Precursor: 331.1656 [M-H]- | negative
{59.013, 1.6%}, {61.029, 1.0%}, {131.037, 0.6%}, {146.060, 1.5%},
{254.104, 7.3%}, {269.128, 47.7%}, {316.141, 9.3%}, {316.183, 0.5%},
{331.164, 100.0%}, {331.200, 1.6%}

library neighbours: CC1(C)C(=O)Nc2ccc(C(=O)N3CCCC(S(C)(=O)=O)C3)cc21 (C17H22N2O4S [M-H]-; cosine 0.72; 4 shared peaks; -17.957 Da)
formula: C18H24N2O4
fragments: 316.141 C17H20N2O4-, 269.128 C16H17N2O2-, 254.104 C15H14N2O2-
neutral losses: CH3 (a methyl radical) to 316.141
groups: amide, alcohol, methoxy, benzene ring, indole
smiles: COc1ccc2cc(C(=O)NCC3(OCCO)CCCC3)[nH]c2c1
instrument: Orbitrap ID-X
collision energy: 20% (normalized)
